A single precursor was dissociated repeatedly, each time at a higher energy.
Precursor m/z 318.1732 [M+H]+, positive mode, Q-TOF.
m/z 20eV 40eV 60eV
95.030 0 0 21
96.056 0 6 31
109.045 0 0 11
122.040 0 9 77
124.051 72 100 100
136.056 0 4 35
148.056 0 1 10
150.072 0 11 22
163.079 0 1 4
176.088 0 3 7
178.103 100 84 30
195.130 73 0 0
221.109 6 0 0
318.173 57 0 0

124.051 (C5H6N3O+) becomes the base peak at high energy, while 178.103 (C11H13FN+) holds that role at low energy.
1. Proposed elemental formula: C16H20FN5O
2. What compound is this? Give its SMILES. Fc1ccccc1N1CCCC(NC(=O)Nc2ccn(C)n2)C1
